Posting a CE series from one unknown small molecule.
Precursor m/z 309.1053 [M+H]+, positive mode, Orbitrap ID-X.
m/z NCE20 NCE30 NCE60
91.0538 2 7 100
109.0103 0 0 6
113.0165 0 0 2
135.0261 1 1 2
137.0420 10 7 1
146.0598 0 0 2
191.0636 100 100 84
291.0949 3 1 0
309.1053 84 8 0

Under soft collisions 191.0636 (C10H11N2S+) leads; under hard collisions 91.0538 (C7H7+) leads.
{"formula": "C18H16N2OS", "smiles": "O=C(Cc1ccccc1)Nc1ncc(Cc2ccccc2)s1"}
